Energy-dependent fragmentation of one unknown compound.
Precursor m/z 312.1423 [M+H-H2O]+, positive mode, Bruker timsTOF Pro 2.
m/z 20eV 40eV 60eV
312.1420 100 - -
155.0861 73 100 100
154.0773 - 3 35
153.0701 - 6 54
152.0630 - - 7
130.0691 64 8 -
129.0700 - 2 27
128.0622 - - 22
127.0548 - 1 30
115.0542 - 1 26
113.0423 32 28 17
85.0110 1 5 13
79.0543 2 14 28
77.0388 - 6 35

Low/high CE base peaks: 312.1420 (C19H22NOS+) / 155.0861 (C12H11+).
fragments: 155.0861 C12H11+; 154.0773 C12H10+; 153.0701 C12H9+; 130.0691 C6H12NS+; 129.0700 C10H9+; 128.0622 C10H8+; 127.0548 C10H7+; 113.0423 C6H9S+
formula: C19H23NO2S
smiles: CC(C(=O)NCC1(O)CCSCC1)c1ccc2ccccc2c1
name: N-[(4-hydroxythian-4-yl)methyl]-2-(naphthalen-2-yl)propanamide
